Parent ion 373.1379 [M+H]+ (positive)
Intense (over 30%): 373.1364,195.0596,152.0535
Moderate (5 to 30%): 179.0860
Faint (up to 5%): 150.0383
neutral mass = 372.1290
formula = C15H24N4O3S2
fragments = 195.0596 C9H11N2OS+; 152.0535 C8H10NS+; 150.0383 C8H8NS+
groups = sulfonamide; urea; piperazine; thiazole
smiles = Cc1csc(C(NC(=O)N2CCN(S(C)(=O)=O)C(C)C2)C2CC2)n1
instrument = Bruker timsTOF Pro 2
collision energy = 20 eV
ccs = 177.7
